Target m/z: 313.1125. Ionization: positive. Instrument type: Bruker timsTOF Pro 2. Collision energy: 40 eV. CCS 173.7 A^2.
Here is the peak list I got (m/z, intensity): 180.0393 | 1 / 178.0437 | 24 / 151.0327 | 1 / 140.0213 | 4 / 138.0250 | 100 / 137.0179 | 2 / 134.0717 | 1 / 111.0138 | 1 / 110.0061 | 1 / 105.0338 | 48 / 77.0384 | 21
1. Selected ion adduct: [M+H]+
2. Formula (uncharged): C16H16N4OS
3. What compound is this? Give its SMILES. CN(Cc1nc(-c2cnn(C)c2)cs1)C(=O)c1ccccc1
